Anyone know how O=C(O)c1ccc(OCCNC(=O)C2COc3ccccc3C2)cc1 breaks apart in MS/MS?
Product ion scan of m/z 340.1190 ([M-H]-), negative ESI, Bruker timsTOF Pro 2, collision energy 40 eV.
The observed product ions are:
Strong, 30-100%: [93.035 [C6H5O-]]
Medium, 5-30%: [137.025 [C7H5O3-]; 92.027 [C6H4O-]]
